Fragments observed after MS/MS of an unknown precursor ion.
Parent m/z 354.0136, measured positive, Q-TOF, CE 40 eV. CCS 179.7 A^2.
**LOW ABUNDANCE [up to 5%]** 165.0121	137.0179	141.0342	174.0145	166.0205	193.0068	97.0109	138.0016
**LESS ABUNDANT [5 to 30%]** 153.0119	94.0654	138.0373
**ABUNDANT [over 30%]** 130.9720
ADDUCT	[M+H]+
FORMULA	C14H12ClN3O2S2
SMILES	CN(Cc1ccc(Cl)s1)C(=O)Cn1cnc2ccsc2c1=O
